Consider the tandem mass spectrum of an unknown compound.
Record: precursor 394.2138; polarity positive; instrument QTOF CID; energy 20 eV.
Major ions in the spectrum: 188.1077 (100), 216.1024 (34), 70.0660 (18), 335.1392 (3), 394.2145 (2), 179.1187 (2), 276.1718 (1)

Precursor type [M+H]+; M(neutral) = 394.2138 - 1.0073 = 393.2065 Da.
Candidate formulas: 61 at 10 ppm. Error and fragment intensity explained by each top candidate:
C21H32NO4P -0.9 ppm, 100%
C22H32ClNO3 -1.4 ppm, 100%
C16H27N9OS +1.5 ppm, 100%
C23H27N3O3 +3.3 ppm, 100%
Parsimony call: C23H27N3O3 (+3.3 ppm, RDBE 12) beats C21H32NO4P, which covers the fragments equally but needs more heteroatom kinds.
Working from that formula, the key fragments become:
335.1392 C20H19N2O3+, loss of C3H9N
216.1024 C13H14NO2+, loss of C10H14N2O
188.1077 C12H14NO+, loss of C11H14N2O2
70.0660 C4H8N+, loss of C19H20N2O3; pyrrolinium (proline/pyrrolidine immonium)
Which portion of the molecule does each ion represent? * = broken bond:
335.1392 *C(=O)c1ccc(NC(=O)C2CCCN2C(=O)Cc2ccccc2)cc1
216.1024 *C(=O)C1CCCN1C(=O)Cc1ccccc1
188.1077 *C1CCCN1C(=O)Cc1ccccc1
70.0660 *C1CCCN1*
Note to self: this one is CC(C)NC(=O)c1ccc(NC(=O)C2CCCN2C(=O)Cc2ccccc2)cc1, C23H27N3O3.
